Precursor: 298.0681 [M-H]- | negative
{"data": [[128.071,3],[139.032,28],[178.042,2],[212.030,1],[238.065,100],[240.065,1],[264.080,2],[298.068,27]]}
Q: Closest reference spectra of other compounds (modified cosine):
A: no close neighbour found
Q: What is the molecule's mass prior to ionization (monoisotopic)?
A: 299.0747
Q: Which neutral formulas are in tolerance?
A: C14H18ClNO2S (+2.3 ppm), C12H17N3O2S2 (-2.8 ppm), C9H19Cl2N5S (+5.2 ppm), C9H18FN3O3S2 (-6.6 ppm); 50 CHNOPSFCl formulas within 10 ppm
Q: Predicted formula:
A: C14H18ClNO2S
Q: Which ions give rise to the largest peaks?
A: 238.065 C12H13ClNO2-, 139.032 C8H8Cl-
Q: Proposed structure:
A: O=C(O)CCCN1CCSCC1c1ccc(Cl)cc1
Q: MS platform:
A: Bruker timsTOF Pro 2
Q: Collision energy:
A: 20 eV
Q: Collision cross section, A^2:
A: 169.9
